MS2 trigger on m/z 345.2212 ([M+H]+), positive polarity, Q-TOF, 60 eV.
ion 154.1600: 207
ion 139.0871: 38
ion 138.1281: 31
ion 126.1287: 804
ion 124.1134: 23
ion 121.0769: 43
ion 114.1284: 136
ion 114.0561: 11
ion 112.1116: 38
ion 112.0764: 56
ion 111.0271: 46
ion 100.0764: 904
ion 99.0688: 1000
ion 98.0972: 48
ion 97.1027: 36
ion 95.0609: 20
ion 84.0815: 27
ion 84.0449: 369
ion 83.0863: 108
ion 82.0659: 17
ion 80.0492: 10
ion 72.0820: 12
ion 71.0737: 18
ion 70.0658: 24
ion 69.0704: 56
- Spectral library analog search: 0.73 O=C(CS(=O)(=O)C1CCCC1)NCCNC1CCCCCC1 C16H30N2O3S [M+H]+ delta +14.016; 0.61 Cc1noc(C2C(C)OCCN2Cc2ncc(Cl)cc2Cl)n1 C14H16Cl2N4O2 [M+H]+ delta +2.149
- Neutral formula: C17H32N2O3S
- Assign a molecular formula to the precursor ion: C17H33N2O3S+
- Give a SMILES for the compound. CC1CC(C)CN(CC(C)NC(=O)CS(=O)(=O)C2CCCC2)C1
